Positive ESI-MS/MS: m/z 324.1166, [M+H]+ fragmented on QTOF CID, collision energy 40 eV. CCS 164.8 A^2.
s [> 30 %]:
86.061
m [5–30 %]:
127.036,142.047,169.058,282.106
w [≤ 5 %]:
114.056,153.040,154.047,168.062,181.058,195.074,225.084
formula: C15H15F2N3O3
precursor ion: C15H16F2N3O3+
fragments: 282.106 C13H14F2N3O2+; 169.058 C8H7F2N2+; 127.036 C7H5F2+; 114.056 C5H8NO2+; 86.061 C4H8NO+
groups: amide, benzene ring, morpholine, aryl fluoride
smiles: N1(C(C)=O)CCOC(c2nc(Cc3cc(F)cc(F)c3)no2)C1
